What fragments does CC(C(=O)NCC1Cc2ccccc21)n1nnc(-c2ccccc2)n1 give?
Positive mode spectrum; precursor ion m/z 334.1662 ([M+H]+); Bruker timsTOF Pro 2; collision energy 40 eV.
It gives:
+++ (over 30%): 115.055 [C9H7+], 117.071 [C9H9+] | ++ (5 to 30%): 91.055 [C7H7+], 104.051, 128.063, 131.087, 143.087, 160.113 [C11H14N+] | + (up to 5%): 127.055, 131.050 [C9H7O+], 132.083 [C9H10N+], 134.097 [C9H12N+], 142.066 [C10H8N+], 145.089 [C10H11N+]
Ion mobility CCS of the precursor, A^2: 182.2
